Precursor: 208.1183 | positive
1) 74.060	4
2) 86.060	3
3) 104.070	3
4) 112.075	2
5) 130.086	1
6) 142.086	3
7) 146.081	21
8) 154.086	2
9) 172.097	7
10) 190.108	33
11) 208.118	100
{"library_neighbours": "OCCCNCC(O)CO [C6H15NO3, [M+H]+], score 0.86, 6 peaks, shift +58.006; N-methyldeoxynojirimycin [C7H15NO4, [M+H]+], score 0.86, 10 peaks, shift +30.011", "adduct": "[M+H]+", "neutral_mass": "207.1107", "formula": "C8H17NO5", "class": "Organoheterocyclic compounds > Piperidines", "np_class": "Alkaloids / Ornithine alkaloids", "name": "Miglitol", "smiles": "OCCN1CC(O)C(O)C(O)C1CO", "reported_from": "Hintonia latiflora", "instrument": "Orbitrap ID-X", "collision_energy": "20% (normalized)"}
